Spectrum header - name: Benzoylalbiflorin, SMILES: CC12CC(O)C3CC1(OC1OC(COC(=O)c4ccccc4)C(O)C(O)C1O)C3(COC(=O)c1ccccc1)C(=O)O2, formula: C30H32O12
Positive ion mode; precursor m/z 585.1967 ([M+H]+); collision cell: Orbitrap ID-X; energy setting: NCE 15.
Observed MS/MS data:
105.0334|100.0 "C7H5O+"
127.0389|5.2 "C6H7O3+"
151.0752|9.3 "C9H11O2+"
197.0808|78.8 "C10H13O4+"
249.0757|23.8 "C13H13O5+"
267.0863|47.0 "C13H15O6+"
301.1071|34.2 "C17H17O5+"
319.1175|88.9 "C17H19O6+"
